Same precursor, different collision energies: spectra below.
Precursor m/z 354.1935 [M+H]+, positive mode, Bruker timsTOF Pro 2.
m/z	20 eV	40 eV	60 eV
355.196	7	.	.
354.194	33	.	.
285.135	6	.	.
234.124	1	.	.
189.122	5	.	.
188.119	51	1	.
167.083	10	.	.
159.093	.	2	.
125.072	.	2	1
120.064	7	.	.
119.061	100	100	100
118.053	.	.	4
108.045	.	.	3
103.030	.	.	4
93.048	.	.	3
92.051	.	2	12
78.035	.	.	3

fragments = 188.119 C11H14N3+, 167.083 C8H11N2O2+, 119.061 C7H7N2+, 92.051 C6H6N+
formula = C19H23N5O2
name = N-{[4-({1-[(5-cyano-1-methyl-1H-pyrrol-3-yl)methyl]pyrrolidin-3-yl}oxy)pyridin-2-yl]methyl}acetamide
smiles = CC(=O)NCc1cc(OC2CCN(Cc3cc(C#N)n(C)c3)C2)ccn1
